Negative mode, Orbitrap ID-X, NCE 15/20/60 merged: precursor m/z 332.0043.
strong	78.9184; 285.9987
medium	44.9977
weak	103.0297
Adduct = [M+HCOO]-
Neutral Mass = 287.0058
Formula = C13H10BrN3
Fragments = 285.9987 C13H9BrN3-, 103.0297 C6H3N2-, 78.9184 Br-
Diagnostic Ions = 78.9184 = bromide
Smiles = N#Cc1ccc(NCc2cccc(Br)c2)cn1
Name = 5-[(3-Bromophenyl)methylamino]pyridine-2-carbonitrile
